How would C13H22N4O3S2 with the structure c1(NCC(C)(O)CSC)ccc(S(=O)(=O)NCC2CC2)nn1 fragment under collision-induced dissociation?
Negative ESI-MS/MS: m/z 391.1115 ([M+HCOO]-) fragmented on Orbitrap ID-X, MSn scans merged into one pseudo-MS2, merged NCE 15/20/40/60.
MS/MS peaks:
mz,intensity,formula
345.1055,999,C13H21N4O3S2-
134.0279,316,C4H8NO2S-
64.9699,312,HO2S-
63.9621,196,O2S-
241.0763,60,C9H13N4O2S-
283.0868,29,C11H15N4O3S-
